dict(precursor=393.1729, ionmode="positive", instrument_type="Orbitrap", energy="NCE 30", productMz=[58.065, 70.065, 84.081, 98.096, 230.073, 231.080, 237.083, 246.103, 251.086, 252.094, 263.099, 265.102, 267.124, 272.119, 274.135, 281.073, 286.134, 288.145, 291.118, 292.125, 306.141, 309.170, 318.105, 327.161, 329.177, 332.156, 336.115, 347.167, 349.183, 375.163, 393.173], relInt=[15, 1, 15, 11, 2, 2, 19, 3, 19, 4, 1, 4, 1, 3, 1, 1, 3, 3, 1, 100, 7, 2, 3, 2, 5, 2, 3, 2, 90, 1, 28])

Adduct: [M+H]+
Formula: C19H22F2N4O3
Fragments: 349.183 C18H23F2N4O+, 292.125 C15H16F2N3O+, 237.083 C12H11F2N2O+
Class: Quinoline carboxylic acids
Smiles: Nc1c(F)c(N2CC(C)NC(C)C2)c(F)c2c1c(=O)c(C(=O)O)cn2C1CC1
Name: sparfloxacin
